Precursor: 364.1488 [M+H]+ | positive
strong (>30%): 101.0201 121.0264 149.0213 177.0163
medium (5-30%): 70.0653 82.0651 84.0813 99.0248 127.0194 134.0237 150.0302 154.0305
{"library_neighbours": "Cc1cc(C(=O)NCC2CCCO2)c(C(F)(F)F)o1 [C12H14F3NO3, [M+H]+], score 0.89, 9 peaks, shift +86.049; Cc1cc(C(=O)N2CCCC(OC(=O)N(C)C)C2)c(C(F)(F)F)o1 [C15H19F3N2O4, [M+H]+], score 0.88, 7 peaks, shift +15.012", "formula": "C15H20F3N3O4", "smiles": "Cc1cc(C(=O)N2CCOC(CN(C)CC(N)=O)C2)c(C(F)(F)F)o1", "instrument": "Bruker timsTOF Pro 2", "collision_energy": "60 eV", "ccs": "175.6"}
